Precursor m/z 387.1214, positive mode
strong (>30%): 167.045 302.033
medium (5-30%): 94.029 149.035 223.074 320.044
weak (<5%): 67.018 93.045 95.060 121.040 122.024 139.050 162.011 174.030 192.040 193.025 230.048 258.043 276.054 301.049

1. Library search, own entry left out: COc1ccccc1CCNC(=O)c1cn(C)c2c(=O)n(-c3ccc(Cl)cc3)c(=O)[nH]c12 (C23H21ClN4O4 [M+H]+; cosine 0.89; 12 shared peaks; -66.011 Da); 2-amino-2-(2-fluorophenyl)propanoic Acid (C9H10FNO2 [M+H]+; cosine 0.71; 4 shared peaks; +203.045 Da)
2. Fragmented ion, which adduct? [M+H]+
3. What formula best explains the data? C19H19ClN4O3
4. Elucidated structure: Cn1cc(C(=O)NC2CCCC2)c2[nH]c(=O)n(-c3ccc(Cl)cc3)c(=O)c21
5. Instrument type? Orbitrap ID-X
6. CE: NCE 60%
